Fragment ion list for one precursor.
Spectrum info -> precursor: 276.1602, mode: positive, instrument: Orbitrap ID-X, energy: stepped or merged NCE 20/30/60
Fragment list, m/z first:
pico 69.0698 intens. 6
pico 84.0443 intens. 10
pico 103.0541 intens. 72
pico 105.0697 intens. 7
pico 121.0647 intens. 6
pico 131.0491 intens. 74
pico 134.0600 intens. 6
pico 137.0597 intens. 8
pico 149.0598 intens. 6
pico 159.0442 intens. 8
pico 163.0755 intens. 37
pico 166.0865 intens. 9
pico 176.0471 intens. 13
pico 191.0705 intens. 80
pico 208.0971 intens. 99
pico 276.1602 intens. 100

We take [M+H]+, so the intact neutral weighs 276.1602 - 1.0073 = 275.1529 Da.
The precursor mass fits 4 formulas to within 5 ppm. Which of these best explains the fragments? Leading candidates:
C9H21N7OS +0.3 ppm, 64%
C13H22FNO4 -1.3 ppm, 4%
C16H21NO3 +2.8 ppm, 100%
C14H23F2NS +3.6 ppm, 47%
C16H21NO3 explains the most fragment signal, so it is taken as the formula (+2.8 ppm, 7 rings plus double bonds).
My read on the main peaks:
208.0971 C11H14NO3+, loss of C5H8
191.0705 C11H11O3+, loss of C5H11N
163.0755 C10H11O2+, loss of C6H11NO
131.0491 C9H7O+, loss of C7H15NO2
103.0541 C8H7+, loss of C8H15NO3
Structural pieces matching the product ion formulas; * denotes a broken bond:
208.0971 *Oc1cc(C2CNC(=O)C2)ccc1OC
What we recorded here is Rolipram, with formula C16H21NO3 and SMILES C1(Oc2cc(C3CNC(=O)C3)ccc2OC)CCCC1.
Assign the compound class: Organoheterocyclic compounds > Pyrrolidines > Phenylpyrrolidines
